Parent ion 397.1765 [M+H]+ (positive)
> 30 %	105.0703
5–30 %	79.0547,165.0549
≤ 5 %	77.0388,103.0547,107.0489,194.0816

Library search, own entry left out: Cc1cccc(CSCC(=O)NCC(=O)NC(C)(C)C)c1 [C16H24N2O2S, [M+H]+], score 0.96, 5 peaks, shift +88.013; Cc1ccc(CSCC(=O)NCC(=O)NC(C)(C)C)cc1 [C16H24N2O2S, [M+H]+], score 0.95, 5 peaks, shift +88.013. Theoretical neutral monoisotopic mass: 396.1685. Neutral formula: C22H24N2O5. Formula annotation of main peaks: 165.0549 C9H9O3+; 105.0703 C8H9+; 79.0547 C6H7+. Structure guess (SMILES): Cc1ccc(CN2C(=O)CCC2C(=O)NCc2cccc(OCC(=O)O)c2)cc1. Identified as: 2-{3-[({1-[(4-methylphenyl)methyl]-5-oxopyrrolidin-2-yl}formamido)methyl]phenoxy}acetic acid. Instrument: Bruker timsTOF Pro 2. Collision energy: 40 eV. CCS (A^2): 188.0.
